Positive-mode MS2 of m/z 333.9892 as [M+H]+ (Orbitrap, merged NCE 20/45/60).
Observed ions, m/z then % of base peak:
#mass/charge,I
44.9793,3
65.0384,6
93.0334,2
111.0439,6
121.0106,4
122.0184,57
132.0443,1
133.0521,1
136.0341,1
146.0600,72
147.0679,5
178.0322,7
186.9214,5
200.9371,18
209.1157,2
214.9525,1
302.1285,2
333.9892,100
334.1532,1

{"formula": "C15H12BrNOS", "smiles": "c1(Br)ccc(SCCc2nc3ccccc3o2)cc1"}
